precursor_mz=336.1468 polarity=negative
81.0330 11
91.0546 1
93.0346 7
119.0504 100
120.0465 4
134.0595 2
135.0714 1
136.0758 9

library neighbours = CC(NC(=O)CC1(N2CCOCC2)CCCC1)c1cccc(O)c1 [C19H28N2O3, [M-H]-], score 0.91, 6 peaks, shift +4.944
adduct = [M-H]-
formula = C18H19N5O2
fragments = 136.0758 C8H10NO-; 119.0504 C8H7O-; 93.0346 C6H5O-
name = 1-[1-(3-hydroxyphenyl)ethyl]-3-{1-[(pyridin-2-yl)methyl]-1H-pyrazol-4-yl}urea
smiles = CC(NC(=O)Nc1cnn(Cc2ccccn2)c1)c1cccc(O)c1
instrument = Bruker timsTOF Pro 2
collision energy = 60 eV
ccs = 178.8
